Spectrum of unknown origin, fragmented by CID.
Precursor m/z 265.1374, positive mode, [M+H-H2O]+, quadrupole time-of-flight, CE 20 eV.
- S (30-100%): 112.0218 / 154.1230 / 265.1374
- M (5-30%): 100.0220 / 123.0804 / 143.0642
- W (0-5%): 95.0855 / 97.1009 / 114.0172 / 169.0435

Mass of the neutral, [M+H-H2O]+ basis: 265.1374 + 17.0033 = 282.1407 Da
Filtering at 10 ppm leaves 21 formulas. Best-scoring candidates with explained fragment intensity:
C14H22N2O2S +1.7 ppm, 97%
C11H23FN2O3S -2.3 ppm, 96%
C11H20F2N2O4 +5.6 ppm, 29%
C7H19FN8OS +7.2 ppm, 69%
The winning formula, C14H22N2O2S, shows a +1.7 ppm deviation and RDBE 5.
Main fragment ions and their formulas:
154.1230 C9H16NO+, loss of C5H5NS
143.0642 C6H11N2S+, loss of C8H10O
123.0804 C8H11O+, loss of C6H10N2S
112.0218 C5H6NS+, loss of C9H15NO
100.0220 C4H6NS+, loss of C10H15NO
This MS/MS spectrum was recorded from CN(CCc1nccs1)C(=O)CC1CCCCC1O, which has the formula C14H22N2O2S.
